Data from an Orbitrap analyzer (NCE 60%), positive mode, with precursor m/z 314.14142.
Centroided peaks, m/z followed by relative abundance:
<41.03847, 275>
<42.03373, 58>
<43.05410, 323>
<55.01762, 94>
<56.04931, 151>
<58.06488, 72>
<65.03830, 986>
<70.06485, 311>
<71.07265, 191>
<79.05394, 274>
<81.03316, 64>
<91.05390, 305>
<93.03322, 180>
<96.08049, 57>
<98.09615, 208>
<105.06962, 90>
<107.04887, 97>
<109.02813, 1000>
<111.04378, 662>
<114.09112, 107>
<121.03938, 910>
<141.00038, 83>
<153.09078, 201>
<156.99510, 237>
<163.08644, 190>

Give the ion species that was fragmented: [M+H]+
Formulas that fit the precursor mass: C8H18ClF2N9 (-0.1 ppm), C15H23NO4S (-2.0 ppm), C16H24FNS2 (+2.3 ppm); 15 CHNOPSFCl formulas within 5 ppm
Deduce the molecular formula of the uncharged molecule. C15H23NO4S
For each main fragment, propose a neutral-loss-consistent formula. 156.99510 C6H5O3S+, 98.09615 C6H12N+, 91.05390 C7H7+, 79.05394 C6H7+, 70.06485 C4H8N+, 65.03830 C5H5+, 43.05410 C3H7+, 41.03847 C3H5+
Unsaturation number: 5
Structure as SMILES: CCCOc1ccc(S(=O)(=O)N2CC(C)OC(C)C2)cc1
